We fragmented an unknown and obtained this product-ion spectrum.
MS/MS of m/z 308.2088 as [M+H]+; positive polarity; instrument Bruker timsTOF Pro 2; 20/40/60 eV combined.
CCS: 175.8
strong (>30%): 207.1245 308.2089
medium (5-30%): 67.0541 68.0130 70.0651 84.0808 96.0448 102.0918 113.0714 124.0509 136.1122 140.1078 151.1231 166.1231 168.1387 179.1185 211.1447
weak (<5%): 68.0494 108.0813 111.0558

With [M+H]+ as the ion type, we get M = 308.2088 - 1.0073 = 307.2015.
Within 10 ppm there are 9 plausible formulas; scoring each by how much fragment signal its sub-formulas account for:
C12H26FN5O3 -1.4 ppm, 40%
C15H25N5O2 +2.3 ppm, 100%
C13H30N3O3P -3.1 ppm, 40%
C10H26ClN9 +5.1 ppm, 60%
Annotation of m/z 140.1078 as C8H14NO+ requires C15H25N5O2; C10H26ClN9 cannot supply it.
Formula C15H25N5O2 matches the most product ion signal (+2.3 ppm, 6 rings plus double bonds).
Fragments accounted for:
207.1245 C10H15N4O+, loss of C5H11NO
179.1185 C10H15N2O+, loss of C5H11N3O
168.1387 C10H18NO+, loss of C5H8N4O
124.0509 C5H6N3O+, loss of C10H20N2O
102.0918 C5H12NO+, loss of C10H14N4O
The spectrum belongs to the C15H25N5O2 compound CCn1nncc1C(=O)NC1CCCC1N1CCC(OC)C1.
